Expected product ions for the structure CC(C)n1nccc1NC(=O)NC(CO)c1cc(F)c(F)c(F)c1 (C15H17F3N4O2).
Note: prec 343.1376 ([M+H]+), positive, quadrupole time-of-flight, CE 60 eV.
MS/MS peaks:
 ProductMz        int Annotation
   82.0407         15
   84.0564         19    C3H6N3+
  110.0356        100
  127.0361         46
  137.0203         24
  145.0268          5    C7H4F3+
  157.0270         27    C8H4F3+
  165.0266          4
